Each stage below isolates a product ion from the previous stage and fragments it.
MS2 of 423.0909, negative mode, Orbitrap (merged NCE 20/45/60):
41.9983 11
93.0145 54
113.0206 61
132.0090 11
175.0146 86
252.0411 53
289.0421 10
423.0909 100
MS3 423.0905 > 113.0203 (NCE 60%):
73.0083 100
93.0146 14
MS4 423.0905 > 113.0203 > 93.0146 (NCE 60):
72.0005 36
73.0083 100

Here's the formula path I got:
C21H13F2N4O4- -(C15H10N4O4)-> C6H3F2- -(FH)-> C6H2F-
Determine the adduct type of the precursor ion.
[M-H]-
Formula:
C21H14F2N4O4
SMILES:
COc1ccc(-c2noc(-c3ccc(NC(=O)c4cc(F)cc(F)c4)cc3O)n2)cn1
